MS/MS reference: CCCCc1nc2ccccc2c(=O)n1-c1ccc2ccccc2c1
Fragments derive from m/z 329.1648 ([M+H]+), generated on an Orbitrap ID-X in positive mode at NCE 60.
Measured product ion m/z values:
Ion m/z;RelativeIntensity;Annotation
84.0803;32;
120.0439;13;
141.0696;6;
145.0644;11;
154.0648;38;
155.0599;14;C10H7N2+
158.0597;7;C10H8NO+
167.0728;44;
168.0805;15;
174.1024;6;
201.1020;9;C12H13N2O+
203.1175;8;C12H15N2O+
210.1277;100;
271.0872;10;C18H11N2O+
285.1026;9;C19H13N2O+
329.1654;19;C22H21N2O+
